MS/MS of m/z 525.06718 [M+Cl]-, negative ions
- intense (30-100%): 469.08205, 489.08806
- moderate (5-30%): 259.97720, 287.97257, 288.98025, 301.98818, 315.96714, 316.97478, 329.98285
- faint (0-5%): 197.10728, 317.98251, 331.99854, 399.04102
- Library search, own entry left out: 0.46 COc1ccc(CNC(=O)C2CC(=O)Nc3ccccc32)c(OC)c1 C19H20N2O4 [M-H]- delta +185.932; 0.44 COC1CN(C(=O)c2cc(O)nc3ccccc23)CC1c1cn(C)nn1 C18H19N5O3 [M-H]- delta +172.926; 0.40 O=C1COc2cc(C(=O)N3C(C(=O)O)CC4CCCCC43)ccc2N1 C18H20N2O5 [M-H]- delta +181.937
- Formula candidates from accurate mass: C23H21Cl2FN4O3 (+0.6 ppm), C18H29Cl2F5OS2 (+4.2 ppm), C25H28ClO2PS2 (+4.3 ppm); 258 CHNOPSFCl formulas within 5 ppm
- Formula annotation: C23H21Cl2FN4O3
- What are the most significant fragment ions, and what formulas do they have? 489.08806 C23H20Cl2FN4O3-; 469.08205 C23H19Cl2N4O3-; 329.98285 C15H6Cl2N3O2-
- Observed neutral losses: ClH (hydrogen chloride) to 489.08806
- Class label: Diazanaphthalenes / Benzodiazines
- 2D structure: C=CC(=O)N1CCC(Oc2cc3c(Nc4ccc(Cl)c(Cl)c4F)ncnc3cc2OC)CC1
- Structure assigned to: Poziotinib
- Instrument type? Orbitrap ID-X, MSn scans merged into one pseudo-MS2
- Energy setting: stepped or merged NCE 15/20/40/60
